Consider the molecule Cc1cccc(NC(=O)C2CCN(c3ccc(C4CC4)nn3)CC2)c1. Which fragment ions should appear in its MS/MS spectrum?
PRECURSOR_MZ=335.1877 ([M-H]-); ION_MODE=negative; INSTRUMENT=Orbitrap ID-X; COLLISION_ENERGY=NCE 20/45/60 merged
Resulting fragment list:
S, above 30% of base peak: m/z 106.066 134.072 335.188
M, 5-30%: m/z 228.114
W, below 5%: m/z 202.134
